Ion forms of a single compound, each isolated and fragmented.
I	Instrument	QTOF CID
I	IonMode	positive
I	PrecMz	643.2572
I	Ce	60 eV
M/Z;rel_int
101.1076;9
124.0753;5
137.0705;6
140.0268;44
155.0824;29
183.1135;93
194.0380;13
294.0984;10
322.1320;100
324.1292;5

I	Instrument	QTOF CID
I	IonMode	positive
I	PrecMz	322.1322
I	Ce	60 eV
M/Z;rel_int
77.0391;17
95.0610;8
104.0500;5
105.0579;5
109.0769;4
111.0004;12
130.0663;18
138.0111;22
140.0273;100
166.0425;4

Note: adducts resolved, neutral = 321.1250 from 643.2572 as [2M+H]+; 321.1249 from 322.1322 as [M+H]+.
Formula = C16H20ClN3O2
Fragments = from the [M+H]+ precursor, 140.0273 C7H7ClN+; 138.0111 C7H5ClN+; 130.0663 C9H8N+; 111.0004 C6H4Cl+; 77.0391 C6H5+
Smiles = CN(C(=O)C1CC(=O)N(c2ccccc2Cl)C1)C1CCNC1
